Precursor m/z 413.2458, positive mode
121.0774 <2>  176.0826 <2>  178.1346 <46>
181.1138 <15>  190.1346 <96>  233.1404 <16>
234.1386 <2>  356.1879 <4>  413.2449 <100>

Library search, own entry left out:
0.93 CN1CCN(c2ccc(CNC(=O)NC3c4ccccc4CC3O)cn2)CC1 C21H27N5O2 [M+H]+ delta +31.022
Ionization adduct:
[M+H]+
Possible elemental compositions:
C22H29FN6O (-0.4 ppm), C13H32N8O7 (-2.1 ppm), C20H36F3O3P (+7.5 ppm), C12H33N10O4P (-9.4 ppm); 71 CHNOPSFCl formulas within 10 ppm
Composition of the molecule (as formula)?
C22H29FN6O
Fragment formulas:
356.1879 C19H23FN5O+, 233.1404 C12H17N4O+, 181.1138 C10H14FN2+
Inferred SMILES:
C(NC(=O)N1CCN(c2ccccc2F)CC1)c1ccc(N2CCN(C)CC2)nc1
MS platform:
Bruker timsTOF Pro 2
Which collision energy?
20 eV
Collision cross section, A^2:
204.2
